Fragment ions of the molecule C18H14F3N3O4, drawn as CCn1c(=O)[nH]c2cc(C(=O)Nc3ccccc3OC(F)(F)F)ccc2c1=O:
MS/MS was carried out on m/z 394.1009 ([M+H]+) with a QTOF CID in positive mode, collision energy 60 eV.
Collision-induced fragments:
90.034 (301, C6H4N+), 105.045 (659), 106.029 (331, C6H4NO+), 118.029 (999, C7H4NO+), 133.040 (825, C7H5N2O+), 145.017 (487), 161.035 (787), 161.071 (573, C9H9N2O+), 189.030 (81), 189.066 (479, C10H9N2O2+), 194.060 (131), 207.055 (135), 209.037 (95), 209.072 (94), 217.062 (231), 349.043 (126, C16H8F3N2O4+)
